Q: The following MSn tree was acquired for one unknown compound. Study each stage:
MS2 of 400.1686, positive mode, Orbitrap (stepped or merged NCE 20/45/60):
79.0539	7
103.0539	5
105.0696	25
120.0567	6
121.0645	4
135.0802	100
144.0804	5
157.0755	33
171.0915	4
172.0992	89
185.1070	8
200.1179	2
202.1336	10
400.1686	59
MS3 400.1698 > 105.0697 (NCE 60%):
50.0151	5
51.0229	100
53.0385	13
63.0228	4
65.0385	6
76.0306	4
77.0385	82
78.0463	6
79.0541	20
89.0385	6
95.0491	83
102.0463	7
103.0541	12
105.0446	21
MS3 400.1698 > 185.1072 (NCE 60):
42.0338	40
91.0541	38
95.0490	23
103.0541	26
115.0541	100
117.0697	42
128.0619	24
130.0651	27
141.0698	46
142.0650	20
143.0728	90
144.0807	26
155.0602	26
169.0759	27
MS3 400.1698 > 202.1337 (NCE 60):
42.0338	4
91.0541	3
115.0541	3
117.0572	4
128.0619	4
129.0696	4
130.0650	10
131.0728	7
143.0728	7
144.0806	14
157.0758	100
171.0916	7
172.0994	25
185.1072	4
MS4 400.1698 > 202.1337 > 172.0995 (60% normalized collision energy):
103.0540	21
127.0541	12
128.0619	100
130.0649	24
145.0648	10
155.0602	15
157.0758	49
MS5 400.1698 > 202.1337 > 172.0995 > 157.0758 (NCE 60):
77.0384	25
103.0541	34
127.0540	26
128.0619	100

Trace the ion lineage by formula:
C21H26N3O3S+ -(C13H17N3O3S)-> C8H9+
C21H26N3O3S+ -(C9H13NO3S)-> C12H13N2+
C21H26N3O3S+ -(C9H10O3S)-> C12H16N3+ -(CH4N)-> C11H12N2+ -(CH3)-> C10H9N2+
1. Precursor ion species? [M+H]+
2. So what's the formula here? C21H25N3O3S
3. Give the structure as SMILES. O(C)c1ccc(CCS(=O)(=O)NCCc2ccc(-c3ccnn3C)cc2)cc1
